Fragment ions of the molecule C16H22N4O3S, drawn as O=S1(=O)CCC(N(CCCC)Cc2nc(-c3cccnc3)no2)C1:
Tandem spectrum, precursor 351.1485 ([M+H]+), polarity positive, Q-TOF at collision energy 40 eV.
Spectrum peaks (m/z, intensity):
105.0454 (848),
119.0168 (24),
148.0440 (551),
162.0591 (999),
204.1061 (398)
CCS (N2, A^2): 185.7
